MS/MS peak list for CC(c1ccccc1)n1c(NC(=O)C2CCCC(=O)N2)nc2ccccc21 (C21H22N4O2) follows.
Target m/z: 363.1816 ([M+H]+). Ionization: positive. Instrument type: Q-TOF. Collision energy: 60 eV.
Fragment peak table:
**dominant (>30%)** 105.070 [C8H9+]; 134.072 [C7H8N3+]
**intermediate (5-30%)** 77.039 [C6H5+]; 79.054 [C6H7+]; 98.060 [C5H8NO+]; 103.054 [C8H7+]; 160.088 [C9H10N3+]
**minor (<5%)** 70.065 [C4H8N+]; 92.049 [C6H6N+]; 160.051 [C8H6N3O+]; 172.088 [C10H10N3+]
CCS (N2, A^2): 181.6
